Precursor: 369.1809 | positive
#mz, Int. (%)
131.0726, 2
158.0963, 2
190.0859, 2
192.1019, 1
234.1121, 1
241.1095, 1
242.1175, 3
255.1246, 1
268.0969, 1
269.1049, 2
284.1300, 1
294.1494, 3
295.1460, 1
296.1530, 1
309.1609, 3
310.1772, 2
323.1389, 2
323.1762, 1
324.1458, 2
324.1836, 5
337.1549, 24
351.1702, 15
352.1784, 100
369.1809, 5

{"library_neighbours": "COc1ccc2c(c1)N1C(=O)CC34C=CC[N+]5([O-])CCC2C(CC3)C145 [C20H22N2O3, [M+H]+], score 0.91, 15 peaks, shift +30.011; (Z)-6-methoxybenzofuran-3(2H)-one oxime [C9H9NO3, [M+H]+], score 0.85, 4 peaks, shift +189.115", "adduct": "[M+H]+", "formula": "C21H24N2O4", "fragments": "352.1784 C21H24N2O3+, 351.1702 C21H23N2O3+, 337.1549 C20H21N2O3+, 324.1836 C20H24N2O2+, 309.1609 C19H21N2O2+, 294.1494 C19H20NO2+, 242.1175 C15H16NO2+", "class": "Hydroquinolines", "groups": "lactam; methoxy; benzene ring; piperidine", "smiles": "COc1cc2c(cc1OC)N1C(=O)CC34C=CC[N+]5([O-])CCC2C(CC3)C145", "instrument": "Orbitrap ID-X", "collision_energy": "45% (normalized)"}
